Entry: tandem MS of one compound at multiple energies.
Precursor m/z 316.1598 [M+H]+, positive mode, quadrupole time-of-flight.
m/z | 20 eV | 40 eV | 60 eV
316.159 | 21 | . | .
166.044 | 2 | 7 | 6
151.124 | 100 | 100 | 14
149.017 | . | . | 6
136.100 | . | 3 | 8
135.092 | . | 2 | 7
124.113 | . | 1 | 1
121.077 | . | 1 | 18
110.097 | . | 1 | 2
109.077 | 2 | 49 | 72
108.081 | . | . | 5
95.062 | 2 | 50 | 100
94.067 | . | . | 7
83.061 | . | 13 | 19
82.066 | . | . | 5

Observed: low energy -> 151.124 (C9H15N2+) base peak; high energy -> 95.062 (C5H7N2+) base peak.
Formula	C16H21N5S
Smiles	Cc1csc2ncnc(NC(c3cnn(C)c3)C(C)(C)C)c12
